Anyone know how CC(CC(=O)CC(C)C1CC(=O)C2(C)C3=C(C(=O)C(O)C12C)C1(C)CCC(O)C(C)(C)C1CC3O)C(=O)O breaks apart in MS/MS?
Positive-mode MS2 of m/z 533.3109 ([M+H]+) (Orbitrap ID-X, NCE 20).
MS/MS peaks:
515.2998 : 52
497.2891 : 100
479.2786 : 60
469.2942 : 29
461.2684 : 51
451.2845 : 63
443.2587 : 12
433.2727 : 12
385.2009 : 17
367.2262 : 28
349.2159 : 36
339.1935 : 8
331.2053 : 8
241.1587 : 7
139.0748 : 27
109.1006 : 9
